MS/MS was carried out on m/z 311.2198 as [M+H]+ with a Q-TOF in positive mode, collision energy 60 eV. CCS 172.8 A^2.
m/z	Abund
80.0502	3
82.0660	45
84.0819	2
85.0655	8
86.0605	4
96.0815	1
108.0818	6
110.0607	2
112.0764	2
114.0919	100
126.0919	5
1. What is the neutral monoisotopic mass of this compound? 310.2117
2. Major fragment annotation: 126.0919 C7H12NO+; 114.0919 C6H12NO+; 108.0818 C7H10N+; 85.0655 C5H9O+; 82.0660 C5H8N+
3. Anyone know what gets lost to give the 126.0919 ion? C7H15N5O
4. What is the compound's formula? C14H26N6O2
5. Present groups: amide; methoxy; tertiary amine; pyrrolidine
6. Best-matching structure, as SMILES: CNC(=O)C1(COC)CCCN1Cc1nnnn1C(C)(C)C
